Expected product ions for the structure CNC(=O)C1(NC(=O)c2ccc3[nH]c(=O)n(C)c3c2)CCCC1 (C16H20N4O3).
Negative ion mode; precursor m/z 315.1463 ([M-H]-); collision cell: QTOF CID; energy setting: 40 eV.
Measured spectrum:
m/z,RelativeIntensity,Annotation
128.0720,0.10,
132.0327,0.22,C7H4N2O-
141.1034,0.08,C7H13N2O-
146.0482,0.25,C8H6N2O-
147.0567,0.89,C8H7N2O-
157.0279,0.07,
172.0517,1.00,C9H6N3O-
175.0388,0.03,
186.0674,0.07,C10H8N3O-
190.0628,0.49,C9H8N3O2-
240.1139,0.05,C14H14N3O-
242.0799,0.03,
268.0970,0.16,
269.1417,0.06,C15H17N4O-
297.1363,0.33,C16H17N4O2-
315.1469,0.21,C16H19N4O3-
Ion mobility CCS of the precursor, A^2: 184.2
